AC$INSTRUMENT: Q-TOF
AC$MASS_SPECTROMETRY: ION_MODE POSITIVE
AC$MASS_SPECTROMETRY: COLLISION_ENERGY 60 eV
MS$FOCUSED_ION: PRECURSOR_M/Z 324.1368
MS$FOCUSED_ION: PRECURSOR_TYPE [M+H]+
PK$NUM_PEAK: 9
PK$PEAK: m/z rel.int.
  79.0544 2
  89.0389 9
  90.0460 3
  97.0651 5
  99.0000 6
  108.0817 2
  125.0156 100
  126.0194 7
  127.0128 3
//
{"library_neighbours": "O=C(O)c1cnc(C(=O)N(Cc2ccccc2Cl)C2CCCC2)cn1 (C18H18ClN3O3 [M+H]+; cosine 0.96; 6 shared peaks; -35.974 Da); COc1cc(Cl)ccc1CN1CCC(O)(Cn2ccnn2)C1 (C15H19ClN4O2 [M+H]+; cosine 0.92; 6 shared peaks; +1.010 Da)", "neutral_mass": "323.1288", "formula": "C17H22ClNO3", "fragments": "125.0156 C7H6Cl+; 97.0651 C6H9O+; 89.0389 C7H5+", "smiles": "CC1CN(C(=O)Cc2ccccc2Cl)CC2(CCOC2C)O1"}
